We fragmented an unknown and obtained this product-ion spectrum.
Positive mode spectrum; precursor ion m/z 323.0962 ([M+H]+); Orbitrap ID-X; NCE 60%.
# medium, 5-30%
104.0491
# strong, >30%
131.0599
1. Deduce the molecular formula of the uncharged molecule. C17H14N4OS
2. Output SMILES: Cn1c(SCc2nc3ccccc3[nH]2)nc(=O)c2ccccc21
